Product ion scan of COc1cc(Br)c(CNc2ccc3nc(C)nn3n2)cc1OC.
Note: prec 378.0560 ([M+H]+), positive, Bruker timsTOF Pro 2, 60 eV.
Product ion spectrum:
s >30%: 228.986 [C9H10BrO2+], 184.960 [C7H6BrO+], 107.050 [C7H7O+], 212.955 [C8H6BrO2+], 150.075 | m 5-30%: 149.070, 183.953, 213.963, 135.045 [C8H7O2+], 167.957 [C7H5Br+], 168.965 [C7H6Br+], 77.039 [C6H5+], 79.055, 122.060, 135.068 [C6H7N4+], 182.945 [C7H4BrO+]
Collision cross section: 184.8
